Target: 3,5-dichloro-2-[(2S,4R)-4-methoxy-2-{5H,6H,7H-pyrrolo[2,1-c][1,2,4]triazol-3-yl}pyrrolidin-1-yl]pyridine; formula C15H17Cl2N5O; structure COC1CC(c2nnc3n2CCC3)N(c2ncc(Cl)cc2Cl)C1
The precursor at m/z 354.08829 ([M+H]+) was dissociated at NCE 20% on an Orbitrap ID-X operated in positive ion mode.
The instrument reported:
peak 110.07125 / 370 <C5H8N3+>, peak 212.99858 / 51 <C9H7Cl2N2+>, peak 245.02469 / 999 <C10H11Cl2N2O+>, peak 354.08865 / 200 <C15H18Cl2N5O+>
